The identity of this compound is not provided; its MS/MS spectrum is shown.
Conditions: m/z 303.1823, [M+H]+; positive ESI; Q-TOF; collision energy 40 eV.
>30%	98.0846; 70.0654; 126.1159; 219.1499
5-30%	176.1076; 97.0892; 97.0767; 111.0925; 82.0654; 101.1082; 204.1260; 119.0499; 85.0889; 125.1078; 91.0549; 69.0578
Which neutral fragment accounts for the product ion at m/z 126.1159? C9H9N2O2
Identify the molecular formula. C16H22N4O2
Tentative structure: Cc1nnc(CN2CCN(CCOc3ccccc3)CC2)o1
